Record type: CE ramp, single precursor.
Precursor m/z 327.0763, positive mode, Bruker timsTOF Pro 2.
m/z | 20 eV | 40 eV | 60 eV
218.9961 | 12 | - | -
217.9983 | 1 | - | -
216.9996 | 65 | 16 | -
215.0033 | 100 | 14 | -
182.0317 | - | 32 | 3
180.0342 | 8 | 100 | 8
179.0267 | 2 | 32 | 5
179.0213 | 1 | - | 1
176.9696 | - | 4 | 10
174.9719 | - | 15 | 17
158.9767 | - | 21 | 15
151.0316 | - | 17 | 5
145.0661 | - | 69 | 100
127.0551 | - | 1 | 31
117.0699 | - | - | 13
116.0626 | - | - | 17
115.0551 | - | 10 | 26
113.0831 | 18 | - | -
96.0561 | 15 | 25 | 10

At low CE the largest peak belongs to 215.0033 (C10H9Cl2O+); by high CE, 145.0661 (C10H9O+) is largest.
- Ion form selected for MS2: [M+H]+
- Major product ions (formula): 215.0033 C10H9Cl2O+, 179.0267 C10H8ClO+, 174.9719 C7H5Cl2O+, 158.9767 C7H5Cl2+, 151.0316 C9H8Cl+, 145.0661 C10H9O+, 113.0831 C4H9N4+, 96.0561 C4H6N3+
- What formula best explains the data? C14H16Cl2N4O
- Any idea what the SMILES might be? n1cc(CNC2CCCOc3c2ccc(Cl)c3Cl)nn1C
- Compound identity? 8,9-dichloro-N-[(2-methyl-2H-1,2,3-triazol-4-yl)methyl]-2,3,4,5-tetrahydro-1-benzoxepin-5-amine
